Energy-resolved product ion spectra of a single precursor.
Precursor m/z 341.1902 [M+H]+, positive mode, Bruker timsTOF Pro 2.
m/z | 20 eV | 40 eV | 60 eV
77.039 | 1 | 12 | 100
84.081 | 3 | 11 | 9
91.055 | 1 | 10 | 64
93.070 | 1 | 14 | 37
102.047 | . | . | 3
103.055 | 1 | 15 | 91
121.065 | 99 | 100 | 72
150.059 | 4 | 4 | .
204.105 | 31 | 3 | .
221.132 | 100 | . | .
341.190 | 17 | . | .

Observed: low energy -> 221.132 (C9H21N2O2S+) base peak; high energy -> 77.039 (C6H5+) base peak.
formula: C17H28N2O3S
smiles: CC(C)CS(=O)(=O)N1CCC(NC(C)c2cccc(O)c2)CC1
